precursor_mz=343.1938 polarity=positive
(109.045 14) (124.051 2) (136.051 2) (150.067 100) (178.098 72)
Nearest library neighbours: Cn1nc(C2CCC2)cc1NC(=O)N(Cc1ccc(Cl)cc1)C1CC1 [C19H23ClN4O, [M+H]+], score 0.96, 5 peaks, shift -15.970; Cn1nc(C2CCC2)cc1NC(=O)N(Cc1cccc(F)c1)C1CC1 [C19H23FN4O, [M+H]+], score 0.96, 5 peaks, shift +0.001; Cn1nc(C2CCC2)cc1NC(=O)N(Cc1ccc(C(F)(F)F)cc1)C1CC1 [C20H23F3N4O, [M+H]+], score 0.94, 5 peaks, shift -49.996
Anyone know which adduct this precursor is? [M+H]+
Formula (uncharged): C19H23FN4O
Fragment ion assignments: 178.098 C9H12N3O+, 150.067 C7H8N3O+, 109.045 C7H6F+
Which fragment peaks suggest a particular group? 109.045 = fluorobenzyl
What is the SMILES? Cn1nc(C2CCC2)cc1NC(=O)N(Cc1ccccc1F)C1CC1
Which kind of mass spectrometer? Bruker timsTOF Pro 2
Which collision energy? 40 eV
Collision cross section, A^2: 187.5
